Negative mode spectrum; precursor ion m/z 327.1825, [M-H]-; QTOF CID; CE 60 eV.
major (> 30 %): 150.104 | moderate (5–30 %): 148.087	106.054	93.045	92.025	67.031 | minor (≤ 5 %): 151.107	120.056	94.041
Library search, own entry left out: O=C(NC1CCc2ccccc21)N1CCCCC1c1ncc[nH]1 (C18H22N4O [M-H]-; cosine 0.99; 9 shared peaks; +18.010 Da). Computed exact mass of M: 328.1899. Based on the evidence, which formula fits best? C18H24N4O2. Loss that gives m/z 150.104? C10H11NO2. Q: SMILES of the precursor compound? COCC(NC(=O)N1CCCCC1c1ncc[nH]1)c1ccccc1. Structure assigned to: 2-(1H-imidazol-2-yl)-N-(2-methoxy-1-phenylethyl)piperidine-1-carboxamide.
